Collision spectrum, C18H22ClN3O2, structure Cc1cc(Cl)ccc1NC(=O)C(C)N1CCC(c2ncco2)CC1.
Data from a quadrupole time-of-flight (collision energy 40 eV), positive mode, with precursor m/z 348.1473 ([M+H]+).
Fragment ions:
large (30-100%) | 179.1184 [C10H15N2O+]
medium (5-30%) | 122.0604 [C7H8NO+], 110.0968 [C7H12N+], 136.0762 [C8H10NO+]
